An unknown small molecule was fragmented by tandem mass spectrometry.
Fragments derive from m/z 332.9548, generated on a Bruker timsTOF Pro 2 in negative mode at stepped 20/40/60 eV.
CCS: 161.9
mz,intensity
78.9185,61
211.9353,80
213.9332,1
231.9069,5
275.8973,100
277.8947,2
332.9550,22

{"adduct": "[M-H]-", "formula": "C10H11BrN2O4S", "smiles": "O=C(O)c1cc(Br)cc(NS(=O)(=O)N2CCC2)c1"}
